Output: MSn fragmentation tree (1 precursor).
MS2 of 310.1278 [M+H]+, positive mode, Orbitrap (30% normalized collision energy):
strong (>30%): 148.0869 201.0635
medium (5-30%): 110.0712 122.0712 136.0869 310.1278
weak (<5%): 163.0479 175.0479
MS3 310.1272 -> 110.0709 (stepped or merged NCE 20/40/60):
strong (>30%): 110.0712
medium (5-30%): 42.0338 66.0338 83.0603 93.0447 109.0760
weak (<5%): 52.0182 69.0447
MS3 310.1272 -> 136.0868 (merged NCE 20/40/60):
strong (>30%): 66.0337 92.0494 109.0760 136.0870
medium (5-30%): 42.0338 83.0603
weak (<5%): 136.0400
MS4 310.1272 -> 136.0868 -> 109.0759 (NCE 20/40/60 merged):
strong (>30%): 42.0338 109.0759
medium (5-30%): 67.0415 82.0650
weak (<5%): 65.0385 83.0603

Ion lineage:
C14H15F3N5+ -(C9H7F3N2)-> C5H8N3+
C14H15F3N5+ -(C7H5F3N2)-> C7H10N3+ -(CHN)-> C6H9N2+
1. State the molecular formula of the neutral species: C14H14F3N5
2. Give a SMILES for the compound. Cc1cc(NC2CN(c3cc(C(F)(F)F)ccn3)C2)ncn1
